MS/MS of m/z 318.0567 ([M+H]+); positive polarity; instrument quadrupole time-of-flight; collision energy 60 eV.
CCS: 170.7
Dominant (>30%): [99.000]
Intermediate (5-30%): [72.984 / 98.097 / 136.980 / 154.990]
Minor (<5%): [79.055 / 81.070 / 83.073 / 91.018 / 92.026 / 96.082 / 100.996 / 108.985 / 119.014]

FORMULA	C13H16ClNO4S
SMILES	CC1(C)CCN(S(=O)(=O)c2ccc(C(=O)O)c(Cl)c2)C1
NAME	2-chloro-4-[(3,3-dimethylpyrrolidin-1-yl)sulfonyl]benzoic acid
